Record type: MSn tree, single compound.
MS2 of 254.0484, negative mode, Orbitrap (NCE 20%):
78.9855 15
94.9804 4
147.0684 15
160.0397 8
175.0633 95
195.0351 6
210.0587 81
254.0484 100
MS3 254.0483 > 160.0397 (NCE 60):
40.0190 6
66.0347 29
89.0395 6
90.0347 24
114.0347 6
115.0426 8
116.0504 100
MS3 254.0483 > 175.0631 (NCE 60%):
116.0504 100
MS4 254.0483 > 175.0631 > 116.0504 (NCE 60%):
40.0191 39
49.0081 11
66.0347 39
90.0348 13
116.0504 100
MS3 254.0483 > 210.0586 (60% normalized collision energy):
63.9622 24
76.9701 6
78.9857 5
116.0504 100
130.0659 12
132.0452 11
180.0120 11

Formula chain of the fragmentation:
C11H12NO4S- -(C2H6O2S)-> C9H6NO2-
C11H12NO4S- -(CH3O2S)-> C10H9NO2- -(C2H3O2)-> C8H6N-
C11H12NO4S- -(CO2)-> C10H12NO2S-
Q: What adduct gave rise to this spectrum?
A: [M-H]-
Q: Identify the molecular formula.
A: C11H13NO4S
Q: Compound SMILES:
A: CC1Cc2cc(C(=O)O)ccc2N1S(C)(=O)=O
